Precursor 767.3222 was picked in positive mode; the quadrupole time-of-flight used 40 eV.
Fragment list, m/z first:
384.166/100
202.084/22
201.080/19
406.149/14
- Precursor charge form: [2M+H]+
- Empirical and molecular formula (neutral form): C17H20F3N5O2
- Functional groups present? urea; benzene ring; trifluoromethyl
- Putative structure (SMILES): Cn1cnc(-c2ccc(NC(=O)NC(CC3CCCO3)C(F)(F)F)cc2)n1
